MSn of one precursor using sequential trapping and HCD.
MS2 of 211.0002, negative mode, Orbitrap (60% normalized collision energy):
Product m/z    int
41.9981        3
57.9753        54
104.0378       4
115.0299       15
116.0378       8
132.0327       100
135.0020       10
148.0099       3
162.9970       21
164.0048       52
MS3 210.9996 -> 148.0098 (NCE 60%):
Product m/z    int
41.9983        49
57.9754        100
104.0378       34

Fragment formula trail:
C8H7N2OS2- -(CH3OS)-> C7H4N2S-
1. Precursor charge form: [M-H]-
2. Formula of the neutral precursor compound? C8H8N2OS2
3. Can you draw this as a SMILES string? CSC1=N[S+]([O-])c2ccccc2N1
